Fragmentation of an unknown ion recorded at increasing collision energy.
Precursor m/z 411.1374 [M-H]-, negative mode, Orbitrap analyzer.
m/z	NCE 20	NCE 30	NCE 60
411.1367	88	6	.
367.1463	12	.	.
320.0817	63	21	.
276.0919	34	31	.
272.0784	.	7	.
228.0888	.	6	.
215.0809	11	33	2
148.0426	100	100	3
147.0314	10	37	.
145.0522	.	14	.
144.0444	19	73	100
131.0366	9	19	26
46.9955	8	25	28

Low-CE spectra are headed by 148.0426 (C5H10NO2S-); high-CE spectra are headed by 144.0444 (C9H6NO-).
FRAGMENTS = 367.1463 C21H23N2O2S-; 215.0809 C12H11N2O2-; 148.0426 C5H10NO2S-; 145.0522 C9H7NO-; 144.0444 C9H6NO-; 131.0366 C8H5NO-; 46.9955 CH3S-
FORMULA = C22H24N2O4S
SMILES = c1c(OCc2ccccc2)ccc2c1ccn2CC(=O)NC(CCSC)C(=O)O
